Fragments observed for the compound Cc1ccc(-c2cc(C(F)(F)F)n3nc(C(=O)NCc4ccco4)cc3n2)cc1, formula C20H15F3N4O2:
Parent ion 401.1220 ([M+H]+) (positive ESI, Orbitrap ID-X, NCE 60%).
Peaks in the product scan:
53.038(14) C4H5+
81.033(100) C5H5O+
322.079(10)
